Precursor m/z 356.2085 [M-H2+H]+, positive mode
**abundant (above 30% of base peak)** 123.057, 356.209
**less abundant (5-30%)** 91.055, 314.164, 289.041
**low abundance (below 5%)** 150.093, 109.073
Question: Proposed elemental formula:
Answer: C19H27N5O2
Question: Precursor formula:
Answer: C19H26N5O2+
Question: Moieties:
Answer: amide, piperidine, pyrazole
Question: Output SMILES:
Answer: Cc1ccn(C2CCN(C(=O)C3CCOC3c3cnn(C)c3C)CC2)n1
Question: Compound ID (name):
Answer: 1-[(2S,3S)-2-(1,5-dimethyl-1H-pyrazol-4-yl)oxolane-3-carbonyl]-4-(3-methyl-1H-pyrazol-1-yl)piperidine
Question: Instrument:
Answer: Bruker timsTOF Pro 2
Question: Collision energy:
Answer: 20/40/60 eV combined
Question: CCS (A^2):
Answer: 189.4
